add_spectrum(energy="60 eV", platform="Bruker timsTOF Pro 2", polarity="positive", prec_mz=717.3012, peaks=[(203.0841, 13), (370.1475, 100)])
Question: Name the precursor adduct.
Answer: [2M+Na]+
Question: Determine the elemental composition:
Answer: C19H25NO3S
